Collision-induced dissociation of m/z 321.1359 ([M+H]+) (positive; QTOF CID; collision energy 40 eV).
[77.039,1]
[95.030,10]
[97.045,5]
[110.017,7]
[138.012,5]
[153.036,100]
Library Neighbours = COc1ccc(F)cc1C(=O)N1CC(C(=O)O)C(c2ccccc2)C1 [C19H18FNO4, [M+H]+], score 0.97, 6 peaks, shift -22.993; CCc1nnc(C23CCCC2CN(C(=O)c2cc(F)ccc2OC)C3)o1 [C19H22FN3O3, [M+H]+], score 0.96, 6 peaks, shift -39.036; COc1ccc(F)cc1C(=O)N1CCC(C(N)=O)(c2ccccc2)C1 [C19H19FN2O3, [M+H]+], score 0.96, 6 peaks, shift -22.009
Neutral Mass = 320.1285
Formula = C15H17FN4O3
Precursor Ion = C15H18FN4O3+
Name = 1-(5-fluoro-2-methoxybenzoyl)-3-[(1H-1,2,3-triazol-1-yl)methyl]pyrrolidin-3-ol
Smiles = COc1ccc(F)cc1C(=O)N1CCC(O)(Cn2ccnn2)C1
